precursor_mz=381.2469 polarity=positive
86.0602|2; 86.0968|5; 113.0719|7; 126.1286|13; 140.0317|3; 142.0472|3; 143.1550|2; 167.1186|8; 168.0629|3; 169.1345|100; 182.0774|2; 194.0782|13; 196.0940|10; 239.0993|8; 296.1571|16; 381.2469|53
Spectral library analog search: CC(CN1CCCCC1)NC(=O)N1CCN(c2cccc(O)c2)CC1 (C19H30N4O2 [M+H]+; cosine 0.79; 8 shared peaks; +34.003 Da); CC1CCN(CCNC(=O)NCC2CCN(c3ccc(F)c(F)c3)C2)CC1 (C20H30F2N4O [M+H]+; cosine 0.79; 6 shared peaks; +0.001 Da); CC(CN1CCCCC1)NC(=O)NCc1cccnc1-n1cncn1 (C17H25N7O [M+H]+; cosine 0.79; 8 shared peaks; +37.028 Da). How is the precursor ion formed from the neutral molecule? [M+H]+. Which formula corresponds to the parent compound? C20H30F2N4O. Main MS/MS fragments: 296.1571 C15H20F2N3O+, 239.0993 C12H13F2N2O+, 196.0940 C11H12F2N+, 194.0782 C11H10F2N+, 169.1345 C9H17N2O+, 167.1186 C9H15N2O+, 126.1286 C8H16N+, 113.0719 C5H9N2O+. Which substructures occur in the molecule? tertiary amine, aniline nitrogen, urea, benzene ring, piperidine, pyrrolidine, aryl fluoride. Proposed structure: CC(CNC(=O)NCC1CCN(c2ccc(F)c(F)c2)C1)N1CCCCC1. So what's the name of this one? 3-{[1-(3,4-difluorophenyl)pyrrolidin-3-yl]methyl}-1-[2-(piperidin-1-yl)propyl]urea. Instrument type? Bruker timsTOF Pro 2. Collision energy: stepped 20/40/60 eV. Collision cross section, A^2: 184.8.
